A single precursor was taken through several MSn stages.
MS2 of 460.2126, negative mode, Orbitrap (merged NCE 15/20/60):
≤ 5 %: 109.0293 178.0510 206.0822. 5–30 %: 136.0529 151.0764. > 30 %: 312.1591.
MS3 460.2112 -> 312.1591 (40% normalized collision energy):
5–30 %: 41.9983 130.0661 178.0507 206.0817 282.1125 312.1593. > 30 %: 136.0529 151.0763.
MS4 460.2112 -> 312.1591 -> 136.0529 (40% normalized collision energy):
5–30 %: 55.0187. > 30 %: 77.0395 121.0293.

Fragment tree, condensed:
C28H30NO5- -(C9H8O2)-> C19H22NO3- -(C11H14NO)-> C8H8O2-
ADDUCT	[M-H]-
FORMULA	C28H31NO5
SMILES	COc1cc(C(=O)N(CCCc2ccccc2)Cc2ccc(CC(=O)O)cc2)cc(OC)c1C
